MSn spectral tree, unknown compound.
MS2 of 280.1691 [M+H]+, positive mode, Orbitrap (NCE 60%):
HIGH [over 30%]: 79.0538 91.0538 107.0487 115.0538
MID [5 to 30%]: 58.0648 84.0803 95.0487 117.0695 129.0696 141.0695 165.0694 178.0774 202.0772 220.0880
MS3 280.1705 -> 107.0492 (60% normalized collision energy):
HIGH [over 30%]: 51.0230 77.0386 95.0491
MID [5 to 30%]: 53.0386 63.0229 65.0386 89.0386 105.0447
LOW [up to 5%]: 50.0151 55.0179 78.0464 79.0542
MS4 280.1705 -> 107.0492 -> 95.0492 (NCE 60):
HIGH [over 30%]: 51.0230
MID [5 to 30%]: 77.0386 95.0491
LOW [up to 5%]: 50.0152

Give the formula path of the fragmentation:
C19H22NO+ -(C12H15N)-> C7H7O+ -(C)-> C6H7O+
- Formula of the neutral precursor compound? C19H21NO
- SMILES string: CN(C)CCC=C1c2ccccc2COc2ccccc21
- Which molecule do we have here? doxepin
